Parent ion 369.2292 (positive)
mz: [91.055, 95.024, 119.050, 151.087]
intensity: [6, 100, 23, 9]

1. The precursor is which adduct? [M+H]+
2. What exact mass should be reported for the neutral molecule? 368.2212
3. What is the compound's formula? C21H28N4O2
4. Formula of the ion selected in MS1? C21H29N4O2+
5. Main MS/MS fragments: 151.087 C8H11N2O+, 119.050 C8H7O+, 95.024 C4H3N2O+, 91.055 C7H7+
6. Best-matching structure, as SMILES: Cc1ccccc1C(=O)NC1CCN(C(=O)c2cnn(C(C)(C)C)c2)CC1
7. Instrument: Bruker timsTOF Pro 2
8. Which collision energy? 40 eV
9. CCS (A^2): 196.8
